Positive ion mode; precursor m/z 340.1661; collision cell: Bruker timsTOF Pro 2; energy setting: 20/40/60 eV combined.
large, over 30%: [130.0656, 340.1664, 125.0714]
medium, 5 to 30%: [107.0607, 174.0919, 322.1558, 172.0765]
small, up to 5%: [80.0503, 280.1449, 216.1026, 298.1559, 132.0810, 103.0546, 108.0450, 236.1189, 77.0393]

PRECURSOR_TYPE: [M+H]+. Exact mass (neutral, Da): 339.1583. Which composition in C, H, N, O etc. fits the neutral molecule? C19H21N3O3. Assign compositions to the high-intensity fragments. 130.0656 C9H8N+; 125.0714 C6H9N2O+; 107.0607 C6H7N2+. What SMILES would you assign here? CC(=O)N1CC(CCC(=O)Nc2cnccc2CO)c2ccccc21.
